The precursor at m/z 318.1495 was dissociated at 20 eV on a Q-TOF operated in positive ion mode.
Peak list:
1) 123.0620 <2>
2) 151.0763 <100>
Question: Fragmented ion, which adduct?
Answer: [M+H]+
Question: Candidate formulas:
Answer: C18H20FNO3 (-1.6 ppm), C10H22ClF2N5O2 (-2.5 ppm), C13H24ClN5S (-5.9 ppm), C14H16FN7O (+6.9 ppm), C12H22F3NO5 (-8.8 ppm); 41 CHNOPSFCl formulas within 10 ppm
Question: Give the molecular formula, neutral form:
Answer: C18H20FNO3
Question: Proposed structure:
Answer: COc1ccc(CNC(=O)CCc2ccccc2F)cc1OC
Question: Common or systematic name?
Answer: N-[(3,4-dimethoxyphenyl)methyl]-3-(2-fluorophenyl)propanamide
